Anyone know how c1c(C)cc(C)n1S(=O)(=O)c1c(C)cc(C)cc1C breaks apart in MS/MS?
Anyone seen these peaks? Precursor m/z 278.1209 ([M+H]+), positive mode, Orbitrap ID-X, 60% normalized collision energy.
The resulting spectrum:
x: [119.085, 91.054, 117.070, 103.054, 104.062, 79.054, 93.070, 95.049, 115.054]
height: [100, 62, 17, 9, 9, 7, 6, 3, 3]
annotation: ["C9H11+", null, "C9H9+", "C8H7+", "C8H8+", "C6H7+", null, null, null]
